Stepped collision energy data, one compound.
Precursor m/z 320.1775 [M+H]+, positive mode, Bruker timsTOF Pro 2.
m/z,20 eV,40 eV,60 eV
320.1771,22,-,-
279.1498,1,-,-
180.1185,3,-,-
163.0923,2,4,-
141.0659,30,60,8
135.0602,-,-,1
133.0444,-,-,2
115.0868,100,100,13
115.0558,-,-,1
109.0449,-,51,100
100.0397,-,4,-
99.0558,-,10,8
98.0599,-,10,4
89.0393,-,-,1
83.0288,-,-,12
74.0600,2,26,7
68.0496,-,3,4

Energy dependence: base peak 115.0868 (C5H11N2O+) at low CE -> 109.0449 (C7H6F+) at high CE.
Question: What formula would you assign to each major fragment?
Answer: 141.0659 C6H9N2O2+; 115.0868 C5H11N2O+; 109.0449 C7H6F+; 74.0600 C3H8NO+
Question: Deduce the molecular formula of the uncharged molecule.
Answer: C17H22FN3O2
Question: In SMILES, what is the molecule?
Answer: CC(=O)NC1CN(C(=O)NCC2(c3ccc(F)cc3)CCC2)C1
Question: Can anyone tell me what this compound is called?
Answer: 3-acetamido-N-{[1-(4-fluorophenyl)cyclobutyl]methyl}azetidine-1-carboxamide
